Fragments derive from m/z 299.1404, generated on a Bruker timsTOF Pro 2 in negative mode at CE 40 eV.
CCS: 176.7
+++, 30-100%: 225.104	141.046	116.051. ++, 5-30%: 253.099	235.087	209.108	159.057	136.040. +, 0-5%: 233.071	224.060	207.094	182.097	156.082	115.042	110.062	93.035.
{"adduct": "[M-H]-", "formula": "C17H20N2O3", "smiles": "CCOC(=O)C1(NC(=O)c2cc3ccccc3[nH]2)CCCC1"}
